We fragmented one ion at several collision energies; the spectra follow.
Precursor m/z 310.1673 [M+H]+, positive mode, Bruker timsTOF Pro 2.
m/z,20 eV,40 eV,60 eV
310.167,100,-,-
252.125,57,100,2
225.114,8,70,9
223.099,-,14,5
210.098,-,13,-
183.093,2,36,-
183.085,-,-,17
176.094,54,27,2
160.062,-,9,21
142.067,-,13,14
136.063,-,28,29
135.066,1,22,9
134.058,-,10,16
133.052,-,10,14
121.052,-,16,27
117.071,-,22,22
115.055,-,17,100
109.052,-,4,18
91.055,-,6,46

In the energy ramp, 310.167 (C17H20N5O+) starts as the base peak and 115.055 (C9H7+) ends as it.
1. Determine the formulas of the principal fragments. 252.125 C14H14N5+, 176.094 C8H10N5+, 160.062 C7H6N5+, 142.067 C10H8N+, 136.063 C5H6N5+, 133.052 C6H5N4+, 121.052 C5H5N4+, 117.071 C9H9+
2. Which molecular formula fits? C17H19N5O
3. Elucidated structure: Cc1ccccc1C1CN(c2nccn3cnnc23)C(C)CO1
